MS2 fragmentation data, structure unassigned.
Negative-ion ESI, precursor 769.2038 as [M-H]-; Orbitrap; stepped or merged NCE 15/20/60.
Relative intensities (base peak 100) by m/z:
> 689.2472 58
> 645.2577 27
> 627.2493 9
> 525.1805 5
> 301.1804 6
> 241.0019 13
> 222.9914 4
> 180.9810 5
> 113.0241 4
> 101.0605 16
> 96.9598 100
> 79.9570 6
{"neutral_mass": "770.2126", "precursor_ion": "C31H45O18S2-", "fragments": "689.2472 C31H45O15S-, 645.2577 C30H45O13S-, 627.2493 C30H43O12S-, 101.0605 C5H9O2-, 96.9598 HO4S-", "neutral_losses": "O3S (sulfur trioxide) to 689.2472", "diagnostic_ions": "113.0241 = hexuronic-acid or hexose ring fragment; 96.9598 = hydrogen sulfate; 79.9570 = SO3 radical anion", "formula": "C31H46O18S2", "rdbe": "9", "class": "Prenol lipids / Terpene glycosides", "np_class": "Terpenoids > Diterpenoids", "groups": "carboxylic acid; ester; alcohol; sulfate ester", "name": "Carboxyatractyloside", "smiles": "C=C1C2CCC3C4(C)CC(OC5OC(CO)C(OS(=O)(=O)O)C(OS(=O)(=O)O)C5OC(=O)CC(C)C)CC(C(=O)O)(C(=O)O)C4CCC3(C2)C1O", "reported_from": "Carlina gummifera, Xanthium strumarium"}
